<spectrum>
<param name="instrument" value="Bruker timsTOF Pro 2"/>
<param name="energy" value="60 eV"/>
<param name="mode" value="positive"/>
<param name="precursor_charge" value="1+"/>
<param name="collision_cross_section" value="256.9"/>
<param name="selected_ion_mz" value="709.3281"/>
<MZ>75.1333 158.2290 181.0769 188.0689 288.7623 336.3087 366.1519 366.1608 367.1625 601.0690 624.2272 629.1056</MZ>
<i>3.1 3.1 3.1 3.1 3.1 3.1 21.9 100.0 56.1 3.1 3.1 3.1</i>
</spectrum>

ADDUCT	[2M+Na]+
NEUTRAL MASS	343.1696
FORMULA	C19H22FN3O2
GROUPS	amide, benzene ring, imidazole, aryl fluoride
SMILES	c1(F)ccc2c(c1)CCN(C(=O)C1CCCOC1c1nccn1C)C2
